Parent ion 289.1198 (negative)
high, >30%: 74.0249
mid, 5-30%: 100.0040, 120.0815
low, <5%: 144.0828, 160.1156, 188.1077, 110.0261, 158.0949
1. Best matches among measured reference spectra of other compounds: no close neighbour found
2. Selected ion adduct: [M-H]-
3. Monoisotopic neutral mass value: 290.1267
4. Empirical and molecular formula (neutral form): C15H18N2O4
5. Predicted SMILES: c1(N2CCC(C(=O)NCC(=O)O)C2=O)cc(C)cc(C)c1
6. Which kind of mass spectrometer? Bruker timsTOF Pro 2
7. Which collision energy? 60 eV
8. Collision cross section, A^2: 174.7
